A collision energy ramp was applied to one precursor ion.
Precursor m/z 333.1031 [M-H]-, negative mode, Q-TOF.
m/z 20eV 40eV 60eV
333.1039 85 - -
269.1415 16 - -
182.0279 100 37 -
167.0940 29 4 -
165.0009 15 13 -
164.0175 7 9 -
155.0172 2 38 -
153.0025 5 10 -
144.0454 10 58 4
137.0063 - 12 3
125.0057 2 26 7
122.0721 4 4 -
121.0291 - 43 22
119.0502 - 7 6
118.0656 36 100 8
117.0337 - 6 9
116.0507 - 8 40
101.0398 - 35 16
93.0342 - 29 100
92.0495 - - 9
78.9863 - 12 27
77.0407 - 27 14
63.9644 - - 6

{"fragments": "269.1415 C15H17N4O-, 182.0279 C8H8NO2S-, 167.0940 C7H11N4O-, 165.0009 C8H5O2S-, 155.0172 C7H7O2S-, 144.0454 C9H6NO-, 137.0063 C7H5OS-, 125.0057 C6H5OS-", "formula": "C15H18N4O3S", "smiles": "C(=O)(NCc1cnn(C)c1C)NC1CS(=O)(=O)c2ccccc21"}
